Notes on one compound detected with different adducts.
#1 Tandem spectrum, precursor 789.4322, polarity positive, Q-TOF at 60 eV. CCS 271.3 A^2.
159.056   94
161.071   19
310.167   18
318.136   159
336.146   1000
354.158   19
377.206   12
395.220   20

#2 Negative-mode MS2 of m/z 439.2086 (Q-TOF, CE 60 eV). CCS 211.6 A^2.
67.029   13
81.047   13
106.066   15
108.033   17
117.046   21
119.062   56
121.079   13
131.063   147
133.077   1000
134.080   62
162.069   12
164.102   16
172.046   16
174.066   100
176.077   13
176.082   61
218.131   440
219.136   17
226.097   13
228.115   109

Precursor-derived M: 394.2125 from 789.4322 as [2M+H]+, 394.2104 from 439.2086 as [M+HCOO]-.
1. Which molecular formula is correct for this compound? C21H26N6O2
2. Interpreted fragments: from the [M+HCOO]- precursor, 228.115 C13H14N3O-; 218.131 C12H16N3O-; 174.066 C9H8N3O-; 133.077 C8H9N2-; 131.063 C8H7N2-
3. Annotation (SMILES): C1c2c(C(=O)NC(C)C)cnn2CCC1CNC(=O)c1ccc2c(c1)ncn2C
